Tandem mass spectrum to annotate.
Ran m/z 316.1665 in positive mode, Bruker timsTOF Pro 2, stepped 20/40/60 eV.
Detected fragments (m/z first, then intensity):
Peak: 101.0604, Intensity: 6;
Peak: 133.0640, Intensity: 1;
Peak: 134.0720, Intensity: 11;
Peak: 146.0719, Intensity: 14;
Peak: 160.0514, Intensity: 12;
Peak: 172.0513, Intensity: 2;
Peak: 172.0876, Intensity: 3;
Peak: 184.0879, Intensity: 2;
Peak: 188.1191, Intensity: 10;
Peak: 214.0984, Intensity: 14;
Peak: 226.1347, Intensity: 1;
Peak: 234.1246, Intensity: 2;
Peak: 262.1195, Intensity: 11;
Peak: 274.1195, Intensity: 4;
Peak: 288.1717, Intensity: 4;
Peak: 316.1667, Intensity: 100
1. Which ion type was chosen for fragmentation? [M+H]+
2. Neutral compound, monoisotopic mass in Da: 315.1583
3. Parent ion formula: C17H22N3O3+
4. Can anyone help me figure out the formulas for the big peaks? 274.1195 C14H16N3O3+; 262.1195 C13H16N3O3+; 214.0984 C12H12N3O+; 188.1191 C11H14N3+; 160.0514 C8H6N3O+; 146.0719 C8H8N3+; 134.0720 C7H8N3+; 101.0604 C5H9O2+
5. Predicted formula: C17H21N3O3
6. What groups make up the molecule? amide, benzene ring, imidazole
7. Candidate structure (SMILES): CC1OCCOC1C(=O)Nc1nc2ccccc2n1CC1CC1
